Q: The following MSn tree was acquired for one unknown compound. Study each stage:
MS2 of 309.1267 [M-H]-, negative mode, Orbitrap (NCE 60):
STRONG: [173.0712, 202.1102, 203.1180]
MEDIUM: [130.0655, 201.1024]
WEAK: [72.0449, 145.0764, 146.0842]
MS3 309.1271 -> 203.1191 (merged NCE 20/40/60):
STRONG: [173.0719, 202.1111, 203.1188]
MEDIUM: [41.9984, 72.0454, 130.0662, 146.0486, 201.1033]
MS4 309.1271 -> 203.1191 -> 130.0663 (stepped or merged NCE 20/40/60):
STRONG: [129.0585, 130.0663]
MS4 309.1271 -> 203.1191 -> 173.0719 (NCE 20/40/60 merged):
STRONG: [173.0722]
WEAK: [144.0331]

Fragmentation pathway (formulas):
C15H21N2O3S- -(C3H6O2S)-> C12H15N2O- -(C3H7NO)-> C9H8N-
C15H21N2O3S- -(C3H6O2S)-> C12H15N2O- -(C2H6)-> C10H9N2O-
- What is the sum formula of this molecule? C15H22N2O3S
- Top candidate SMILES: CCC(=O)N1CCCc2cc(NS(=O)(=O)C(C)C)ccc21
